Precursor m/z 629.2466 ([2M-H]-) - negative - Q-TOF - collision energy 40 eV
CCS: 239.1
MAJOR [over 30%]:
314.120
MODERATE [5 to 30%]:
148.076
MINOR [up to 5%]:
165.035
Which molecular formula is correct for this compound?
C18H18FNO3
Which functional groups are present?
carboxylic acid, amide, benzene ring, aryl fluoride
Proposed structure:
CCc1ccccc1C(=O)NC(CC(=O)O)c1ccc(F)cc1
Assigned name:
3-[(2-ethylphenyl)formamido]-3-(4-fluorophenyl)propanoic acid
